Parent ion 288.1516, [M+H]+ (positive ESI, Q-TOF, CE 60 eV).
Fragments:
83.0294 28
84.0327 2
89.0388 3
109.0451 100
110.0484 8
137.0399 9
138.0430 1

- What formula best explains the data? C16H18FN3O
- Structure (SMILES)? Cc1ccc(F)cc1C(=O)N1CCCC(c2ccn[nH]2)C1
